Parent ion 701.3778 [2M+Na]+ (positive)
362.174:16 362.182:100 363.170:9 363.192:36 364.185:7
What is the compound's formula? C20H25N3O2. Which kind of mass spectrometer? Bruker timsTOF Pro 2. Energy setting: 40 eV.
